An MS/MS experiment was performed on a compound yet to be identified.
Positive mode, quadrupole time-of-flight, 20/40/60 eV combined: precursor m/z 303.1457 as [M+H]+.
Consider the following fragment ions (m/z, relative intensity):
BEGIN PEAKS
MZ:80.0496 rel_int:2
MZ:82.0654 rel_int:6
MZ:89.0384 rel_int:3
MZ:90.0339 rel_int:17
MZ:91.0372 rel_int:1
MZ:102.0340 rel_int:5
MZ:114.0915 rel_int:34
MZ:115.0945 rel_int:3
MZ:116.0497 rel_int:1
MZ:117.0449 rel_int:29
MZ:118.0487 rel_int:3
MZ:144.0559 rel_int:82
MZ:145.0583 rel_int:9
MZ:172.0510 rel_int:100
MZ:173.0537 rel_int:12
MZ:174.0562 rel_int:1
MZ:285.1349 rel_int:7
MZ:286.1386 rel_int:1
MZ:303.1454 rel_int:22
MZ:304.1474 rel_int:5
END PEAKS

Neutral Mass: 302.1379
Fragments: 172.0510 C9H6N3O+; 144.0559 C8H6N3+; 114.0915 C6H12NO+
Formula: C15H18N4O3
Groups: amide, alcohol, methoxy, benzene ring, pyrrolidine
Smiles: COC1CC(CO)N(C(=O)c2cccc(-c3ncn[nH]3)c2)C1
